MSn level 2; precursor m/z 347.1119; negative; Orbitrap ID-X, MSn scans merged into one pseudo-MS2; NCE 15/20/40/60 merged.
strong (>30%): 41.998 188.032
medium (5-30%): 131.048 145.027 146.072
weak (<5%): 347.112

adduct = [M-H]-
formula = C17H15F3N4O
smiles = Cn1c(CCNC(=O)c2ccc(C(F)(F)F)cc2)nc2cccnc21
name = N-(2-{3-METHYL-3H-IMIDAZO[4,5-B]PYRIDIN-2-YL}ETHYL)-4-(TRIFLUOROMETHYL)BENZAMIDE
